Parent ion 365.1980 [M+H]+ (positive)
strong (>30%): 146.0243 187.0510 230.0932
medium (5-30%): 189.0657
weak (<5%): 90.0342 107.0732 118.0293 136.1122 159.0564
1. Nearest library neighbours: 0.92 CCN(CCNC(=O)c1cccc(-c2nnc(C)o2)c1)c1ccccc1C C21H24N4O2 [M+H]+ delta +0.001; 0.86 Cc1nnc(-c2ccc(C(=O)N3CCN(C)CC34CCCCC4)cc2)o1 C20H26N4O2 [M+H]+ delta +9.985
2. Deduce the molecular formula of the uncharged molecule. C21H24N4O2
3. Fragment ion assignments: 230.0932 C12H12N3O2+, 189.0657 C10H9N2O2+, 187.0510 C10H7N2O2+, 118.0293 C7H4NO+, 90.0342 C6H4N+
4. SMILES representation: CCN(CCNC(=O)c1ccc(-c2nnc(C)o2)cc1)c1ccccc1C
5. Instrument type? Bruker timsTOF Pro 2
6. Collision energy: 40 eV
7. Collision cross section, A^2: 196.6
